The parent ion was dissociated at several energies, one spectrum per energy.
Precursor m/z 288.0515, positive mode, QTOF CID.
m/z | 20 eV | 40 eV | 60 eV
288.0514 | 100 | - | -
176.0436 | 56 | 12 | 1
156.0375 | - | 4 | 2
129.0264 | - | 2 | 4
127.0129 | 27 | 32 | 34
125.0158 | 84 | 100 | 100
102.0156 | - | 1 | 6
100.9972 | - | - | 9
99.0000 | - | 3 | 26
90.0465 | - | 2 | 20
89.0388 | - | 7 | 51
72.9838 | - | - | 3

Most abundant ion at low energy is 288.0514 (C12H10ClF3N3+); at high energy it is 125.0158 (C7H6Cl+).
Adduct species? [M+H]+. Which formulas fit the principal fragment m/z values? 176.0436 C6H5F3N3+; 125.0158 C7H6Cl+; 89.0388 C7H5+. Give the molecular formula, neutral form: C12H9ClF3N3. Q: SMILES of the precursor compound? FC(F)(F)c1ccnc(NCc2ccccc2Cl)n1.
